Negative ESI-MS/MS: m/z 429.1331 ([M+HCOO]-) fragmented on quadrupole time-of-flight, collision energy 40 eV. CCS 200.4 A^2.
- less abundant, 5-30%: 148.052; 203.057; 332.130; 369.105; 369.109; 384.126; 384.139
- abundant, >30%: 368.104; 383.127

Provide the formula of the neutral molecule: C20H21ClN4O2. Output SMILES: Cn1cnc2[nH]c(=O)cc(C(=O)N3CCC(c4ccc(Cl)cc4)C3(C)C)c21. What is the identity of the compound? 7-[3-(4-chlorophenyl)-2,2-dimethylpyrrolidine-1-carbonyl]-1-methyl-1H,4H,5H-imidazo[4,5-b]pyridin-5-one.
